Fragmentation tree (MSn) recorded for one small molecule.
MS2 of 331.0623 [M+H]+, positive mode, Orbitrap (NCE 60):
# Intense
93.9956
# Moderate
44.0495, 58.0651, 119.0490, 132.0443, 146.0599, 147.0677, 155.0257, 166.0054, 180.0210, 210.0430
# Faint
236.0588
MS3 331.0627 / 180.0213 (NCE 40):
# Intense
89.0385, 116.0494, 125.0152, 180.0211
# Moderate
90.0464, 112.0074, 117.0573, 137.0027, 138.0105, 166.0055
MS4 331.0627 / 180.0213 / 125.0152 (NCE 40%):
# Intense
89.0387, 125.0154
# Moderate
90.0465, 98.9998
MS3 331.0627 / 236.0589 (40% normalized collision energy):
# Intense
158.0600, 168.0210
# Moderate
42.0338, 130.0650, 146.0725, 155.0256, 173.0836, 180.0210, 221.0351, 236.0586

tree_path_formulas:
C12H16ClN4O3S+, minus CH5NO2S gives C11H11ClN3O+
FORMULA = C12H15ClN4O3S
SMILES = CNS(=O)(=O)CCn1cc(-c2ccc(OC)cc2Cl)nn1
